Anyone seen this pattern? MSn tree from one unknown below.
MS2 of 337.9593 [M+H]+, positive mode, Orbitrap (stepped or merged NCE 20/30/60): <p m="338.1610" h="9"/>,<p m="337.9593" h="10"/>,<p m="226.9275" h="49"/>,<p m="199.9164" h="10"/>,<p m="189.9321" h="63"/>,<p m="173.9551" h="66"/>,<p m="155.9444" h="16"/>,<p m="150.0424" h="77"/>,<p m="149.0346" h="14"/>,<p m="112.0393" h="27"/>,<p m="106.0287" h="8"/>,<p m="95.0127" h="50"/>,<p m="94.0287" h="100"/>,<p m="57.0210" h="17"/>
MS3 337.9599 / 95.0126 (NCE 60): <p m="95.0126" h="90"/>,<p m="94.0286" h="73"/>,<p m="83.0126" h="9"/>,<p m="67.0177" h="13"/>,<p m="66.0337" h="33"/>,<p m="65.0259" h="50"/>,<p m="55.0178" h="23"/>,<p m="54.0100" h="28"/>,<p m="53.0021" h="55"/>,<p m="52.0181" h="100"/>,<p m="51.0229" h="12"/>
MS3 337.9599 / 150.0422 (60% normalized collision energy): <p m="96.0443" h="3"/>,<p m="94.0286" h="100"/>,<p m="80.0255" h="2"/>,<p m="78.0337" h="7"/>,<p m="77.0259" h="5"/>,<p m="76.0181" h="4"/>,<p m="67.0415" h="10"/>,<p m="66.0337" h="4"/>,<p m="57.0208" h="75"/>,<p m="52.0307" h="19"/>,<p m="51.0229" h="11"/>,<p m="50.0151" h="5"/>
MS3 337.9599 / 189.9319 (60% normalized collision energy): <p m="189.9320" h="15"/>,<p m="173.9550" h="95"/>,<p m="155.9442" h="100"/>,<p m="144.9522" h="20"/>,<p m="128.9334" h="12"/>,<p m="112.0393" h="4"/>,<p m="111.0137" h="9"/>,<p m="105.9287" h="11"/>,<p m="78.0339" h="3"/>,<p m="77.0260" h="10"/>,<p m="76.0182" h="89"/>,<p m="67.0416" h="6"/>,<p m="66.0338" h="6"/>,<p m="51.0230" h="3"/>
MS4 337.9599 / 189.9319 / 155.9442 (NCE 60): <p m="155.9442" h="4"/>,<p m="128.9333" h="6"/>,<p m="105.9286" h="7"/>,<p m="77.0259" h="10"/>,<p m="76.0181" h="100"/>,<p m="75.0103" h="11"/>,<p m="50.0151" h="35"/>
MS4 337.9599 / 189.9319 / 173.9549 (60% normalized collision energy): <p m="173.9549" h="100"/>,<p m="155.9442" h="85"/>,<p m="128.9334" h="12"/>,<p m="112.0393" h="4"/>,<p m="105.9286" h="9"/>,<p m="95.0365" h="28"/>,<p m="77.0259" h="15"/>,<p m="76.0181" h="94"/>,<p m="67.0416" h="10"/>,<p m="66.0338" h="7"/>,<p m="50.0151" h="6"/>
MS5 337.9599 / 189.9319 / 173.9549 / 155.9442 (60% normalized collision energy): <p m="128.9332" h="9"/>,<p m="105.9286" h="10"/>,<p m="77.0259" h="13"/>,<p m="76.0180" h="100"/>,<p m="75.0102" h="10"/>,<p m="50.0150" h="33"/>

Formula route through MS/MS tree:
C12H9BrN3O2S+, minus C5H3BrNS gives C7H6N2O2+
C12H9BrN3O2S+, minus C7H4N2O2 gives C5H5BrNS+, minus H2S gives C5H3BrN+
State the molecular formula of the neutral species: C12H8BrN3O2S
Annotation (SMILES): Brc1ccc(SCc2noc(-c3ccco3)n2)nc1
